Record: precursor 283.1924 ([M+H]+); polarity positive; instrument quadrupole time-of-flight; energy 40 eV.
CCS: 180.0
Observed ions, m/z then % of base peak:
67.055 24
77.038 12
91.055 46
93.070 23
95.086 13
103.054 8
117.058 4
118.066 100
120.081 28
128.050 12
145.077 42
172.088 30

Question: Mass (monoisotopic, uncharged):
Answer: 282.1844
Question: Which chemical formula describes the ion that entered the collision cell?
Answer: C17H23N4+
Question: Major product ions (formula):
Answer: 172.088 C10H10N3+; 118.066 C8H8N+; 91.055 C7H7+
Question: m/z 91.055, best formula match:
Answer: C7H7+
Question: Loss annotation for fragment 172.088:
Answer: C7H13N
Question: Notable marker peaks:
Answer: 91.055 = benzyl/tropylium; 77.038 = phenyl
Question: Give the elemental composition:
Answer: C17H22N4
Question: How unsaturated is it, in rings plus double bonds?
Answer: 9
Question: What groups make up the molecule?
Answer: secondary amine, benzene ring
Question: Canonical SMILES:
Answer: c1ncn(Cc2ccc(CNC3CC4(CCC4)C3)cc2)n1
